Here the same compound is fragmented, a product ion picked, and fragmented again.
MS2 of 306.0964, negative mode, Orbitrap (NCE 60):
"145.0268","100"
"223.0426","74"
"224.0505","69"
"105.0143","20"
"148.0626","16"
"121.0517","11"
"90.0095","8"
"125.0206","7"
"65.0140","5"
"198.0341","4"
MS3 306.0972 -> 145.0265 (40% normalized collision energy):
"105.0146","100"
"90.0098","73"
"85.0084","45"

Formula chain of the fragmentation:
C14H11F3N5- -(C7H7N5)-> C7H4F3-
What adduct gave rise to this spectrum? [M-H]-
Which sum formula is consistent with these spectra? C14H12F3N5
Tentative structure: Cn1ncc2c(NCCc3ccc(F)c(F)c3F)ncnc21
